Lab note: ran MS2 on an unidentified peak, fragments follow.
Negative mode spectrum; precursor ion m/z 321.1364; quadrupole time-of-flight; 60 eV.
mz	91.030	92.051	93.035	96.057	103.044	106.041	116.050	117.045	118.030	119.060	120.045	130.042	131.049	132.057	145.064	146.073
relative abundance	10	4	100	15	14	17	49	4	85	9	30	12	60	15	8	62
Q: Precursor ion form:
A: [M-H]-
Q: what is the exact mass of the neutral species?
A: 322.1430
Q: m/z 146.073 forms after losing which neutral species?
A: C10H9NO2
Q: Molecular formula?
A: C18H18N4O2
Q: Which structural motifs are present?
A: amide, benzene ring, pyrazole, pyrimidine
Q: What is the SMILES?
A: Cc1cc2ncc(C(=O)NC3CCOc4ccccc43)c(C)n2n1
